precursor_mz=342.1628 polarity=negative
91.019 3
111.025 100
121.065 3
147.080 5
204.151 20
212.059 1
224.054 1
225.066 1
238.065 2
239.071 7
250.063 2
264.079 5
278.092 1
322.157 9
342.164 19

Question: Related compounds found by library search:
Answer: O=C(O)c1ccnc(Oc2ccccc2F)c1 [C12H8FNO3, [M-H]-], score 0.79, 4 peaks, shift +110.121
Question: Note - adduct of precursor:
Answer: [M-H]-
Question: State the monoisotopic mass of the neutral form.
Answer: 343.1696
Question: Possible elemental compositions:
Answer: C19H22FN3O2 (+1.4 ppm), C12H30N3O4PS (+1.8 ppm), C17H27FNO3P (-3.4 ppm), C15H31Cl2NO3 (+5.8 ppm), C9H26ClN9OS (+9.1 ppm); 44 CHNOPSFCl formulas within 10 ppm
Question: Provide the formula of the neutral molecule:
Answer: C19H22FN3O2
Question: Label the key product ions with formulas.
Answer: 322.157 C19H20N3O2-, 264.079 C15H10N3O2-, 239.071 C13H9N3O2-, 204.151 C12H18N3-, 111.025 C6H4FO-, 91.019 C6H3O-
Question: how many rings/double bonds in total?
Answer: 10
Question: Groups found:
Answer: amide, phenol, benzene ring, pyridine, piperidine, aryl fluoride
Question: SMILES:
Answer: c1cc(C(=O)Nc2cnc(N3CCCCC3C)c(C)c2)c(F)cc1O
Question: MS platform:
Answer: Bruker timsTOF Pro 2
Question: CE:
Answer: 40 eV
Question: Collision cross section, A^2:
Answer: 192.6
